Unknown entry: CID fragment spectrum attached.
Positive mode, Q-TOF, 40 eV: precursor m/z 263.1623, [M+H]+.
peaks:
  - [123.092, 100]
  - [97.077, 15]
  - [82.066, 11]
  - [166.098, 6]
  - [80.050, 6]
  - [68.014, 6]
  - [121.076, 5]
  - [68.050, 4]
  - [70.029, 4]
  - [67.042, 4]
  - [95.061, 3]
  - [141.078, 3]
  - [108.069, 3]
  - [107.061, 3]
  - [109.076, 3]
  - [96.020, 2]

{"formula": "C12H18N6O", "smiles": "CCn1nncc1C(=O)NC(C)c1cn(C)nc1C"}
